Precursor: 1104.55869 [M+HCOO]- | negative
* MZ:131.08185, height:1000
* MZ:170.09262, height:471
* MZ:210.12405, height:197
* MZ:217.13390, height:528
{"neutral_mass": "1059.5614", "formula": "C50H73N15O11", "class": "Organic acids and derivatives / Carboxylic acids and derivatives", "np_class": "Amino acids and Peptides / Oligopeptides", "groups": "carboxylic acid; amide; alcohol; primary amine; guanidine; benzene ring; pyrrolidine", "smiles": "NC(N)=NCCCC(N)C(=O)N1CCCC1C(=O)N1CCCC1C(=O)NCC(=O)NC(Cc1ccccc1)C(=O)NC(CO)C(=O)N1CCCC1C(=O)NC(Cc1ccccc1)C(=O)NC(CCCN=C(N)N)C(=O)O", "name": "Bradykinin", "main_family": "Ranidae", "instrument": "Orbitrap ID-X", "collision_energy": "stepped or merged NCE 15/20/60"}
